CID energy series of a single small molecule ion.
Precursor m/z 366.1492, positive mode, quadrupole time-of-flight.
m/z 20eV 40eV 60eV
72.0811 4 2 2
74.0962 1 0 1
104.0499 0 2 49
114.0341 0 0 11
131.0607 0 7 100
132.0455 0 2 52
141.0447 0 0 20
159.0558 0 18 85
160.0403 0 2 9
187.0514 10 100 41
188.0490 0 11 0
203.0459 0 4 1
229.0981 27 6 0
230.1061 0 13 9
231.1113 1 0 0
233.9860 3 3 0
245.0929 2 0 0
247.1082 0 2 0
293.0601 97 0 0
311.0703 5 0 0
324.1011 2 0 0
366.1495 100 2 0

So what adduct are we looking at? [M+H]+. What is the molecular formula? C17H23N3O4S. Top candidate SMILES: CCN(CC)S(=O)(=O)c1ccc2nc(O)cc(C(=O)NC(C)C)c2c1.
